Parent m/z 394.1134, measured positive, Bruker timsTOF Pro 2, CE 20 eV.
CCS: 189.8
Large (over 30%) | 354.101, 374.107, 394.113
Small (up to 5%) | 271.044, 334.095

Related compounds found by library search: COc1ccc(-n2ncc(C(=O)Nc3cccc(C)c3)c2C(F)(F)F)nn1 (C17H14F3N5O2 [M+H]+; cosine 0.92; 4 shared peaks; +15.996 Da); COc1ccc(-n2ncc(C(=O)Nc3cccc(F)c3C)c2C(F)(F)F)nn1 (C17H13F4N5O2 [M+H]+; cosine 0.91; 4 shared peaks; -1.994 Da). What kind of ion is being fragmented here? [M+H]+. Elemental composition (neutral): C17H14F3N5O3. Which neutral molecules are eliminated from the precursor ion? FH (hydrogen fluoride) to 374.107. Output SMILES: COc1ccc(-n2ncc(C(=O)Nc3ccc(O)c(C)c3)c2C(F)(F)F)nn1.
